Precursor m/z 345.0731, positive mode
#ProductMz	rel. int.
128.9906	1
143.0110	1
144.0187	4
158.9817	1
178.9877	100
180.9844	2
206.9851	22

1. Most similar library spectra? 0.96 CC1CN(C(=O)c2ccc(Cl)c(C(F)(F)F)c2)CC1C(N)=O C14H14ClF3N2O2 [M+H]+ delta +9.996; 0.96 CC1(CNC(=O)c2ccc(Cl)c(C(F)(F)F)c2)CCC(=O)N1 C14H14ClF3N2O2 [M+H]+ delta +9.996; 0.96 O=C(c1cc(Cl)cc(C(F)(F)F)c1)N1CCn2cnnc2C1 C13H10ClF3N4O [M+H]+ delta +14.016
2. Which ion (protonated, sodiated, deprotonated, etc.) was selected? [M+H]+
3. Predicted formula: C14H12ClF3N4O
4. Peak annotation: 178.9877 C7H3ClF3+
5. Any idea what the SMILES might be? O=C(NCc1nncn1C1CC1)c1cc(Cl)cc(C(F)(F)F)c1
6. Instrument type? Bruker timsTOF Pro 2
7. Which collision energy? 60 eV
8. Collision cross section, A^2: 180.6
